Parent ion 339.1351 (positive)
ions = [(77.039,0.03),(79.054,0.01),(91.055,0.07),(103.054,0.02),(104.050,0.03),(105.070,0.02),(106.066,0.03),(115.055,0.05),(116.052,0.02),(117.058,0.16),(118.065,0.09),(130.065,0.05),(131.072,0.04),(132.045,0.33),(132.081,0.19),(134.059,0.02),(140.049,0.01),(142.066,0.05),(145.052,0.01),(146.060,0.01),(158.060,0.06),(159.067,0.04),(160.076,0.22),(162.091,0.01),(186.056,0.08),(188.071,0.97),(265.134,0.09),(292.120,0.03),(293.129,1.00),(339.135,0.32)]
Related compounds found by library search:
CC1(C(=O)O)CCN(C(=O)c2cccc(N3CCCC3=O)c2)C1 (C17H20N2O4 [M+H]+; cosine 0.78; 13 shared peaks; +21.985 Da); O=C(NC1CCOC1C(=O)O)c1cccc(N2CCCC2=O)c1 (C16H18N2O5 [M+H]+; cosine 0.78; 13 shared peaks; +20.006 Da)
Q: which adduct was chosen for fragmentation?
[M+H]+
Neutral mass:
338.1267
Elemental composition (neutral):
C19H18N2O4
Determine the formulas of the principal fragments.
293.129 C18H17N2O2+; 265.134 C17H17N2O+; 188.071 C11H10NO2+; 160.076 C10H10NO+; 132.081 C9H10N+; 132.045 C8H6NO+; 118.065 C8H8N+; 117.058 C8H7N+
Neutral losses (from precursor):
CH2O2 (formic acid (or H2O + CO)) to 293.129
Are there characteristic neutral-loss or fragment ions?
91.055 = benzyl/tropylium
SMILES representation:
CN1C(=O)CCc2cc(C(=O)Nc3cccc(CC(=O)O)c3)ccc21
Instrument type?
Bruker timsTOF Pro 2
CE:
20/40/60 eV combined
Collision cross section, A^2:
185.7
